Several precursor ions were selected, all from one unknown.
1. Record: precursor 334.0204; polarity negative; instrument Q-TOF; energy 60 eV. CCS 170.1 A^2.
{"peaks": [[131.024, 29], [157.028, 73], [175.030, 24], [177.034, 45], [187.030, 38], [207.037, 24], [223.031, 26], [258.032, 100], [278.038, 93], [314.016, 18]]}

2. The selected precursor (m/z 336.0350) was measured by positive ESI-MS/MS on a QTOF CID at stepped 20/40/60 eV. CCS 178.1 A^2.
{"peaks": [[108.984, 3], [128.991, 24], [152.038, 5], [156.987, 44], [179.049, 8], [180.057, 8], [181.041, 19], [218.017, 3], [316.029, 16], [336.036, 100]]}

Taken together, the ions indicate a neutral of 335.0277 from 334.0204 as [M-H]-; 335.0277 from 336.0350 as [M+H]+.
Q: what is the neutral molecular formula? C15H8ClF2N3O2
What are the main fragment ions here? from the [M+H]+ precursor, 316.029 C15H8ClFN3O2+, 180.057 C8H7FN3O+, 128.991 C6H3ClF+, 108.984 C6H2Cl+
Canonical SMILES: c12cc(NC(=O)c3ccc(F)c(Cl)c3)c(F)cc1nc[nH]c2=O
Compound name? 3-chloro-4-fluoro-N-(7-fluoro-4-oxo-3,4-dihydroquinazolin-6-yl)benzamide
